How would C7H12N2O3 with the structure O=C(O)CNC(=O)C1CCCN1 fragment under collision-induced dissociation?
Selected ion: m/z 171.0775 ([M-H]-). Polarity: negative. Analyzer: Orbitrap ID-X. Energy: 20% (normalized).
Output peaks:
58.0294	90	C2H4NO-
74.0243	112	C2H4NO2-
99.0560	63	C4H7N2O-
125.0717	66	C6H9N2O-
127.0874	333	C6H11N2O-
171.0774	999	C7H11N2O3-
